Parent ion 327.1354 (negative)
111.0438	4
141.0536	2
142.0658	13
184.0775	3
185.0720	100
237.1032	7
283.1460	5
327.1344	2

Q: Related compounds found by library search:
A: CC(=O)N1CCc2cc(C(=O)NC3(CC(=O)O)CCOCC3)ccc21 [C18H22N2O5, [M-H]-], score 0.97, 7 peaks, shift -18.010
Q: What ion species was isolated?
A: [M-H]-
Q: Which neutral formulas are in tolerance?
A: C18H20N2O4 (+1.1 ppm), C13H23F3N2O2S (-1.7 ppm), C14H27F2O2PS (-3.3 ppm), C19H21FN2S (+5.3 ppm), C11H17FN8O3 (+5.8 ppm); 52 CHNOPSFCl formulas within 10 ppm
Q: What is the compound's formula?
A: C18H20N2O4
Q: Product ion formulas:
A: 237.1032 C15H13N2O-; 185.0720 C11H9N2O-; 142.0658 C10H8N-
Q: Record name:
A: 2-[4-(2-methylquinoline-6-amido)oxan-4-yl]acetic acid
Q: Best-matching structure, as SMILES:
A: C1CC(CC(=O)O)(NC(=O)c2ccc3nc(C)ccc3c2)CCO1
Q: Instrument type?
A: Bruker timsTOF Pro 2
Q: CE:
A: 40 eV
Q: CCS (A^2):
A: 184.8
